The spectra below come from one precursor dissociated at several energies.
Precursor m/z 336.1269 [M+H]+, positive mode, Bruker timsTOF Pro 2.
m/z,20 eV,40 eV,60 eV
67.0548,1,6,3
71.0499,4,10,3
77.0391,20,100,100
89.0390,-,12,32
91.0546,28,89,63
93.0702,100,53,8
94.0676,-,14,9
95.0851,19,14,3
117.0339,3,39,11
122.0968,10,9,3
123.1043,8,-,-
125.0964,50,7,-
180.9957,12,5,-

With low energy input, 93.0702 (C7H9+) is the prominent product ion; with high energy input, 77.0391 (C6H5+) is.
Give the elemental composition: C17H21NO4S
Candidate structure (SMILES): COC1CC(N(C)S(=O)(=O)c2cccc3ccoc23)C12CCC2
